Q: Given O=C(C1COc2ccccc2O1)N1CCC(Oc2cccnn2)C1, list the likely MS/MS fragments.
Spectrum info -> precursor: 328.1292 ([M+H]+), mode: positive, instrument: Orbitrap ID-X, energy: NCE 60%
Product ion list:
large, above 30% of base peak: 70.0649 [C4H8N+]	135.0438 [C8H7O2+] | medium, 5-30%: 97.0393 [C4H5N2O+]	107.0489 [C7H7O+]	124.0754 [C7H10NO+] | small, below 5%: 43.0178 [C2H3O+]	68.0492 [C4H6N+]	79.0539 [C6H7+]	106.0649 [C7H8N+]	121.0758 [C7H9N2+]
